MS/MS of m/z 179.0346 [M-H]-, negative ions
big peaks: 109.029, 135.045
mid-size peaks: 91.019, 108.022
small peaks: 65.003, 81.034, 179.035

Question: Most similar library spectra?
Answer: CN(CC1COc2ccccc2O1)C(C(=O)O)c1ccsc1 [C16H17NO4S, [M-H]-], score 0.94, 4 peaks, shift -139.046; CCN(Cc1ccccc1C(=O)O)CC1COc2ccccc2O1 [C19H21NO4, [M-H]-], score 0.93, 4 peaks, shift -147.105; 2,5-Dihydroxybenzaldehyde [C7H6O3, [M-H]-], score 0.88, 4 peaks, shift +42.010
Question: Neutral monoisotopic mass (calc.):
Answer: 180.0423
Question: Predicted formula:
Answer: C9H8O4
Question: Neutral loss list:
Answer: CO2 (carbon dioxide) to 135.045
Question: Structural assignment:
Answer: c1ccc2c(c1)OCC(C(=O)O)O2
Question: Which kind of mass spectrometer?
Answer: Orbitrap ID-X, MSn scans merged into one pseudo-MS2
Question: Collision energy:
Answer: stepped or merged NCE 15/20/40/60
